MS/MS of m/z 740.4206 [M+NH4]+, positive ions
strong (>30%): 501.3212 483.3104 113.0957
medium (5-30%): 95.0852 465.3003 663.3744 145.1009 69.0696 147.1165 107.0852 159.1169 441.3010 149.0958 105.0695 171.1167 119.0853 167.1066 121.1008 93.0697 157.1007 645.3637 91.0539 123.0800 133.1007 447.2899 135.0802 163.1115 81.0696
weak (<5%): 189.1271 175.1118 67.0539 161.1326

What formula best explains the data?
C38H58O13
Top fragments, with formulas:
663.3744 C36H55O11+; 501.3212 C30H45O6+; 483.3104 C30H43O5+; 465.3003 C30H41O4+; 145.1009 C11H13+; 113.0957 C7H13O+; 95.0852 C7H11+; 69.0696 C5H9+
What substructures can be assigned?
ester; ketone; alcohol; glycoside; steroid-type tetracycle
What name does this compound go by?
Arvenin II
Structure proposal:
CC(=O)OC(C)(C)CCC(=O)C(C)(O)C1C(O)CC2(C)C3CC=C4C(CC(OC5OC(CO)C(O)C(O)C5O)C(=O)C4(C)C)C3(C)C(=O)CC12C
MS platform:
Orbitrap ID-X
CE:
stepped or merged NCE 15/20/60
